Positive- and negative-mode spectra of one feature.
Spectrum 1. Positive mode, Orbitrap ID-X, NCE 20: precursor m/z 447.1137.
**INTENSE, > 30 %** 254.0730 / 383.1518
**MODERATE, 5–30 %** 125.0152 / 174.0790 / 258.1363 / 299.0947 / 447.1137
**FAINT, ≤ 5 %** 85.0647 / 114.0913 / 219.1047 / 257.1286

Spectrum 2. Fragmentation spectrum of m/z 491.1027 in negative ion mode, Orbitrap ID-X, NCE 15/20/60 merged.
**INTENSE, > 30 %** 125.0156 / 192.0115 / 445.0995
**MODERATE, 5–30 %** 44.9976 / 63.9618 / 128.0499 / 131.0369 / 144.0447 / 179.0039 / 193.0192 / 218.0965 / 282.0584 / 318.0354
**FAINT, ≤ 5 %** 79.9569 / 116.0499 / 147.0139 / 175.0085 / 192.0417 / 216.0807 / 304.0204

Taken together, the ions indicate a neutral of 446.1064 from 447.1137 as [M+H]+, 446.1045 from 491.1027 as [M+HCOO]-.
formula: C22H23ClN2O4S
fragments: from the [M+HCOO]- precursor, 318.0354 C16H13ClNO2S-; 192.0115 C9H6NO2S-; 128.0499 C9H6N-; 125.0156 C7H6Cl-; 63.9618 O2S-
smiles: O=C(Cn1cc(S(=O)(=O)Cc2ccccc2Cl)c2ccccc21)NCC1CCCO1
